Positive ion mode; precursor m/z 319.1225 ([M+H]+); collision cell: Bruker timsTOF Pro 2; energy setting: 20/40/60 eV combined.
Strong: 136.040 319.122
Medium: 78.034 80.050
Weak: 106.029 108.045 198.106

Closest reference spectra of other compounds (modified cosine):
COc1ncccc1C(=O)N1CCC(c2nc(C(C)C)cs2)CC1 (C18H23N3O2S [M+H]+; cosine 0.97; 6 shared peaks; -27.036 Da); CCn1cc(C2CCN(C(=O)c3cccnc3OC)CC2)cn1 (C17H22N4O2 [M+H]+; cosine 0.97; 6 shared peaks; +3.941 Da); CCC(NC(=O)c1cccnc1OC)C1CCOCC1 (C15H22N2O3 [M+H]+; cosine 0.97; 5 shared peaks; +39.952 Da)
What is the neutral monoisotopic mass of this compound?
318.1150
Candidate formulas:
C15H18N4O2S (+0.6 ppm), C23H14N2 (-1.5 ppm), C10H24FN2O4PS (-8.2 ppm), C15H23FO2S2 (+9.0 ppm); 57 CHNOPSFCl formulas within 10 ppm
Provide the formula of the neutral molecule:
C15H18N4O2S
How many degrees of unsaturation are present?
9
SMILES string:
COc1ncccc1C(=O)N1CCN(c2nc(C)cs2)CC1
Substance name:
1-(2-methoxypyridine-3-carbonyl)-4-(4-methyl-1,3-thiazol-2-yl)piperazine
